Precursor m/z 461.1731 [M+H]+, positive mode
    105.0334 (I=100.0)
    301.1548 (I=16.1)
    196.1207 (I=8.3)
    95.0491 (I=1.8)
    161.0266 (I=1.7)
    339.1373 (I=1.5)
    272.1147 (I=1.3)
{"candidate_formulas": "C13H26F2N8O6S (-1.3 ppm), C23H28N2O6S (-2.1 ppm), C19H25ClN10S (-3.2 ppm); 134 CHNOPSFCl formulas within 5 ppm", "formula": "C23H28N2O6S", "groups": "amide; sulfone; benzene ring", "smiles": "CCOc1cc(NC(=O)c2ccccc2)c(OCC)cc1NC(=O)CC1CCS(=O)(=O)C1", "instrument": "Orbitrap ID-X", "collision_energy": "NCE 30%"}
